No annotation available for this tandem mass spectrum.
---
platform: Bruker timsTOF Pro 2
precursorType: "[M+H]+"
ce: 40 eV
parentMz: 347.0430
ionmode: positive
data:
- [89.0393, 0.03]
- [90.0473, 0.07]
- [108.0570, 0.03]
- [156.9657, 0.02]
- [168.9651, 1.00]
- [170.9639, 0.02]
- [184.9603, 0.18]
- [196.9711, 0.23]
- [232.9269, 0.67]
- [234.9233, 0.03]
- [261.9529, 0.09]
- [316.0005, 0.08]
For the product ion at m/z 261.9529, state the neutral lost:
C5H11N
What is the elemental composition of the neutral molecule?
C13H19BrN2O2S
Rings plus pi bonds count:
5
Structure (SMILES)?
CNC1CCCN(S(=O)(=O)c2ccc(C)cc2Br)C1
Exam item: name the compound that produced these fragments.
1-(2-bromo-4-methylbenzenesulfonyl)-N-methylpiperidin-3-amine
